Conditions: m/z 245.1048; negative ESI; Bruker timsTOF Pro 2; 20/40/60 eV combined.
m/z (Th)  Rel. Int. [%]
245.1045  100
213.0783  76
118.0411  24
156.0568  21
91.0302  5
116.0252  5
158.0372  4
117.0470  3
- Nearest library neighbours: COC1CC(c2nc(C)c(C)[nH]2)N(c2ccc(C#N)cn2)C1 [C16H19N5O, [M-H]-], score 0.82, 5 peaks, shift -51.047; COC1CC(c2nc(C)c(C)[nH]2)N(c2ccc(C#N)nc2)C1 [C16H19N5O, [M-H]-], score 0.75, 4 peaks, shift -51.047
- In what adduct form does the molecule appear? [M-H]-
- Formula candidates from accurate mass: C12H14N4O2 (+1.6 ppm), C7H17F3N4S (-2.1 ppm), C6H16F2N4O4 (-7.7 ppm); 11 CHNOPSFCl formulas within 10 ppm
- what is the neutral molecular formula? C12H14N4O2
- Major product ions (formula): 213.0783 C11H9N4O-; 156.0568 C9H6N3-; 118.0411 C6H4N3-; 116.0252 C6H2N3-; 91.0302 C5H3N2-
- SMILES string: COC(=O)N1CCC(Nc2ccc(C#N)cn2)C1
